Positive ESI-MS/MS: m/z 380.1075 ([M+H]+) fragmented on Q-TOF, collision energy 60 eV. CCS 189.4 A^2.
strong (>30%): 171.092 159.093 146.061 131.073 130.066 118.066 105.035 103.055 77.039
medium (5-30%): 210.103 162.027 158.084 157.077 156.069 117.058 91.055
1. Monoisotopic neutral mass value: 379.0991
2. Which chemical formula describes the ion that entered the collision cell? C20H18N3O3S+
3. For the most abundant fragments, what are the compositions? 146.061 C9H8NO+; 130.066 C9H8N+; 77.039 C6H5+
4. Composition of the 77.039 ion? C6H5+
5. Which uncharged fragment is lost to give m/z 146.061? C11H10N2O2S
6. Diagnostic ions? 77.039 = phenyl
7. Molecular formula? C20H17N3O3S
8. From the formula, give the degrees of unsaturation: 14
9. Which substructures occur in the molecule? benzene ring, imidazole
10. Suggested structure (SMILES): Cc1cccc(-n2ccnc2S(=O)(=O)Cc2cc(-c3ccccc3)on2)c1
